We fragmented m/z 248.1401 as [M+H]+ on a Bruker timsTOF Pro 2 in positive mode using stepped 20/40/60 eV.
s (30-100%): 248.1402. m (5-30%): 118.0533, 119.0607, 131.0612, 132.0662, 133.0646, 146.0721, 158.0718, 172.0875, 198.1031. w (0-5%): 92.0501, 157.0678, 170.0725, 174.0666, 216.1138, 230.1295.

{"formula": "C13H17N3O2", "smiles": "COC1CC(CO)N(c2nc3ccccc3[nH]2)C1"}
